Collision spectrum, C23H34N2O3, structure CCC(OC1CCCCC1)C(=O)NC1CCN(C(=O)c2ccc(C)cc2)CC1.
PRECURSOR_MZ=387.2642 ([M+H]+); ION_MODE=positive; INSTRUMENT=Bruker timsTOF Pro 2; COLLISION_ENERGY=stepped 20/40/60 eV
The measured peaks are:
tall at m/z 91.0546,119.0496,305.1865.
medium at m/z 387.2649.
